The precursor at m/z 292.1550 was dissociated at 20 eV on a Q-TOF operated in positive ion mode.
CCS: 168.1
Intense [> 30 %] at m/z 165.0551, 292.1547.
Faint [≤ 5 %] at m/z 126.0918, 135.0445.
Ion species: [M+H]+
Neutral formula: C16H21NO4
Main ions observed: 165.0551 C9H9O3+, 126.0918 C7H12NO+
Groups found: carboxylic acid, methoxy, tertiary amine, benzene ring, morpholine
SMILES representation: COc1ccc(C(=O)O)cc1CN1CCOC2CCCC21
